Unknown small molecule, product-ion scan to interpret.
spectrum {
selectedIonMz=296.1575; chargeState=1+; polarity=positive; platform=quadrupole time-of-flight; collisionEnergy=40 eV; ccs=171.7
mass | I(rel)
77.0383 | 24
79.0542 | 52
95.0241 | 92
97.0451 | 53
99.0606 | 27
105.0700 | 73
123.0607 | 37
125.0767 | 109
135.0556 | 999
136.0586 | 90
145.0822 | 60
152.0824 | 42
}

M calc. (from [M+H-CH3OH]+): 296.1575 + 31.0189 = 327.1764 Da
A 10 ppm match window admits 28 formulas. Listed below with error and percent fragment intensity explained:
C11H21N9O3 -0.9 ppm, 93%
C16H23F2N3O2 +1.8 ppm, 100%
C14H28F2NO3P -3.2 ppm, 92%
C15H28ClF2NO2 -3.7 ppm, 79%
C9H20F3N9O +6.6 ppm, 95%
Final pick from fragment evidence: C16H23F2N3O2, at +1.8 ppm, RDBE 6.
Assigned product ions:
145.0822 C8H11F2+, loss of C7H9N3O
135.0556 C7H7N2O+, loss of C8H13F2N
105.0700 C8H9+, loss of C7H11F2N3O
97.0451 C6H6F+, loss of C9H14FN3O
95.0241 C4H3N2O+, loss of C11H17F2N
Fragments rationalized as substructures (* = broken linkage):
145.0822 *CC1(*)CCC(C(F)F)CC1
135.0556 *C(=O)c1cnn(C2CC2)c1
95.0241 *C(=O)c1cnn(*)c1
Answer: 1-cyclopropyl-N-{[4-(difluoromethyl)-1-methoxycyclohexyl]methyl}-1H-pyrazole-4-carboxamide; C16H23F2N3O2; COC1(CNC(=O)c2cnn(C3CC3)c2)CCC(C(F)F)CC1
